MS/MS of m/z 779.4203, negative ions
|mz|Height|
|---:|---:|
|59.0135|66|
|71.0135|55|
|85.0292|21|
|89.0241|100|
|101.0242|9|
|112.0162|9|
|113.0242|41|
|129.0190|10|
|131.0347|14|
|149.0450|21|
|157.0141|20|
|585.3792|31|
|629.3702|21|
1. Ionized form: [M-H]-
2. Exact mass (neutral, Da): 780.4296
3. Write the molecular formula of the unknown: C41H64O14
4. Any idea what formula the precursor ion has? C41H63O14-
5. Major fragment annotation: 585.3792 C35H53O7-, 113.0242 C5H5O3-, 89.0241 C3H5O3-, 71.0135 C3H3O2-, 59.0135 C2H3O2-
6. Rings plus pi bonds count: 10
7. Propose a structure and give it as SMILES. C1(O)C(OC2CCC3(C)C(CCC4(C)C3CC=C3C5C(O)C(C)(C)CCC5(C(=O)O)CCC34C)C2(C)C)OC(C(=O)O)C(OC2OCC(O)C(O)C2O)C1O
8. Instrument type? Orbitrap ID-X
9. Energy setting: 30% (normalized)
